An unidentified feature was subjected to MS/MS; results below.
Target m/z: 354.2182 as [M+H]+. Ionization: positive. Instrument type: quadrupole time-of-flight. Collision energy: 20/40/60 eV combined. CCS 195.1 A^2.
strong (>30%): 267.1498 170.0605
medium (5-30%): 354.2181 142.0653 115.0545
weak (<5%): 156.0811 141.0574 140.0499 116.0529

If [M+H]+ is correct, the neutral compound is 354.2182 - 1.0073 = 353.2109 Da.
Mass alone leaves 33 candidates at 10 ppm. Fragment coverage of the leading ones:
C12H29FN7O2P +1.4 ppm, 79%
C21H27N3O2 +1.7 ppm, 98%
C13H31N5O4S +3.5 ppm, 56%
C16H28ClN7 +4.1 ppm, 87%
C14H24FN9O +6.1 ppm, 73%
Assigned: C21H27N3O2; ppm error +1.7; rings + double bonds 10.
So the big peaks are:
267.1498 C17H19N2O+, loss of morpholine (C4H9NO)
170.0605 C11H8NO+, loss of C10H20N2O
156.0811 C11H10N+, loss of C10H18N2O2
142.0653 C10H8N+, loss of C11H20N2O2
141.0574 C10H7N+, loss of C11H21N2O2
115.0545 C9H7+, loss of C12H21N3O2
Annotated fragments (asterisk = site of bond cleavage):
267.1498 *CC1CCCCN1C(=O)c1ccc(C2(C#N)CC2)cc1
170.0605 *C(=O)c1ccc(C2(C#N)CC2)cc1
142.0653 *c1ccc(C2(C#N)CC2)cc1
141.0574 *c1ccc(C2(C#N)CC2)cc1
What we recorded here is 1-(4-{2-[(morpholin-4-yl)methyl]piperidine-1-carbonyl}phenyl)cyclopropane-1-carbonitrile, with formula C21H27N3O2 and SMILES N#CC1(c2ccc(C(=O)N3CCCCC3CN3CCOCC3)cc2)CC1.
